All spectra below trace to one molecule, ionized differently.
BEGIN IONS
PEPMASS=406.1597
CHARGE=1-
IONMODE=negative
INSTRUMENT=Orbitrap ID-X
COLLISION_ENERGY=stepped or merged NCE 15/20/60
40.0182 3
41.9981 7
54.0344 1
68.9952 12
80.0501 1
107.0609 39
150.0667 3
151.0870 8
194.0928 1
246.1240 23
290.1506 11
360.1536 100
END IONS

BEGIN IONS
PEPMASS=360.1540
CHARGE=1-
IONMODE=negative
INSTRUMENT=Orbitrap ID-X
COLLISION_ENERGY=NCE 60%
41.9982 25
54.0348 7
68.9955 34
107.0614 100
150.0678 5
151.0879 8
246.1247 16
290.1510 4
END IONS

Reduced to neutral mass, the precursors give 361.1615 from 406.1597 as [M+HCOO]-, 361.1613 from 360.1540 as [M-H]-.
- Chemical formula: C16H22F3N3O3
- Assign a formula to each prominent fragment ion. from the [M-H]- precursor, 246.1247 C13H16N3O2-; 151.0879 C8H11N2O-; 107.0614 C6H7N2-; 68.9955 CF3-; 41.9982 CNO-
- Putative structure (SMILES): CC1Cc2c(C(=O)NC3CCC(O)(C(F)(F)F)CC3)n[nH]c2C(C)O1
